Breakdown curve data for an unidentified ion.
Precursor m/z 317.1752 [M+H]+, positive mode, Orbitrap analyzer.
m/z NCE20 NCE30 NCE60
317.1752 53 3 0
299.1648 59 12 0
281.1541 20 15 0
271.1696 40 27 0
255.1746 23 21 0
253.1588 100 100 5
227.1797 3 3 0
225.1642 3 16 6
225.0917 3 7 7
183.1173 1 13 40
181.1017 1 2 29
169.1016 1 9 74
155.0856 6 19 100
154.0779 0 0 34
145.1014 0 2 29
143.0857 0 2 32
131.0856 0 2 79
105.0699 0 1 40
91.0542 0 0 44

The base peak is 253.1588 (C18H21O+) when the collision energy is low and 155.0856 (C12H11+) when it is high.
- Elemental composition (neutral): C19H24O4
- What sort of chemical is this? Organic acids and derivatives > Carboxylic acids and derivatives > Dicarboxylic acids and derivatives
- Identify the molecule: 11a-Hydroxy-4,4,9-trimethyl-9-vinyl-1,2,3,4,9,10,11,11a-octahydrodibenzo[c,e]oxepine-5,7-dione
- Structure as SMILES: C=CC1(C)C=C2C(=O)OC(=O)C3=C(CCCC3(C)C)C2(O)CC1
